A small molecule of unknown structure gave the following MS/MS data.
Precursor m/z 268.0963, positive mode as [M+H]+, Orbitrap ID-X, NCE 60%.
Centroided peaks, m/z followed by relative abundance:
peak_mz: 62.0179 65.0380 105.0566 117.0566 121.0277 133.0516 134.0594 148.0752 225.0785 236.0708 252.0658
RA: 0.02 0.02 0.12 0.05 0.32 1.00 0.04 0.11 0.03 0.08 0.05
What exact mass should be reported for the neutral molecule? 267.0895
Precursor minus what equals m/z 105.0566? C9H7O3
Formula: C16H13NO3
Double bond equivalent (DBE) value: 11
Known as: 2-(2-amino-3-methoxyphenyl)-4H-1-benzopyran-4-one
Structural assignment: COc1cccc(-c2cc(=O)c3ccccc3o2)c1N
